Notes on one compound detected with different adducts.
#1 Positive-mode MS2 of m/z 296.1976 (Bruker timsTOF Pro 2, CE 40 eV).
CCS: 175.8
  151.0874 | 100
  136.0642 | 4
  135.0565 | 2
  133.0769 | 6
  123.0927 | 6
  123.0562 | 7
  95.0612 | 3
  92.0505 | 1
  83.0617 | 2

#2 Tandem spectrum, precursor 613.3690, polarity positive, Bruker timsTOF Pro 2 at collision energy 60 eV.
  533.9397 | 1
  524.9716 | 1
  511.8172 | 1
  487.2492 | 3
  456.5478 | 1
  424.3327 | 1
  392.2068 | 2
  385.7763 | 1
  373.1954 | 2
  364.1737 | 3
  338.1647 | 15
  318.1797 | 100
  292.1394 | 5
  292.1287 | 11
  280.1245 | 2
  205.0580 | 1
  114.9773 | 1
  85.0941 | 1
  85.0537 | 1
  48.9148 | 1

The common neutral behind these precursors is 295.1903 from 296.1976 as [M+H]+; 295.1899 from 613.3690 as [2M+Na]+.
1. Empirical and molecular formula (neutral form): C15H25N3O3
2. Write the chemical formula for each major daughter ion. from the [2M+Na]+ precursor, 318.1797 C15H25N3NaO3+
3. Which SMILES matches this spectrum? Cc1n[nH]c(C(C)C)c1C(=O)NCC(O)C1CCOCC1
